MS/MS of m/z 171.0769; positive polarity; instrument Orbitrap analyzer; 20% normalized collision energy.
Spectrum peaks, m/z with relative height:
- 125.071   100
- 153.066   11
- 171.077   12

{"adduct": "[M+H]+", "candidate_formulas": "C7H10N2O3 (+2.8 ppm), C4H11FN2O4 (-3.9 ppm), C5H12F2N2S (+4.1 ppm)", "formula": "C7H10N2O3", "smiles": "CC1=NN(C)C(=O)C1CC(=O)O", "name": "2-(1,3-dimethyl-5-oxo-4,5-dihydro-1H-pyrazol-4-yl)acetic acid"}
